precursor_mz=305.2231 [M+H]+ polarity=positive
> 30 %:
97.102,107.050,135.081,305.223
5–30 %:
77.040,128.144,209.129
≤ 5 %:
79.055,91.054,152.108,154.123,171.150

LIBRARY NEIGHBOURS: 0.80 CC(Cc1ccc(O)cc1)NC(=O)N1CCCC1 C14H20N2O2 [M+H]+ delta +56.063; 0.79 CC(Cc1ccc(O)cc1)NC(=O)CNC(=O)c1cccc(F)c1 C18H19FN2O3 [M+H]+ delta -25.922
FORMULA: C18H28N2O2
FRAGMENTS: 209.129 C11H17N2O2+; 154.123 C9H16NO+; 135.081 C9H11O+; 128.144 C8H18N+; 107.050 C7H7O+; 97.102 C7H13+; 77.040 C6H5+
SMILES: CC(Cc1ccc(O)cc1)NC(=O)N(C)C1CCCCCC1
INSTRUMENT: Bruker timsTOF Pro 2
COLLISION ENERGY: 20/40/60 eV combined
CCS: 173.6
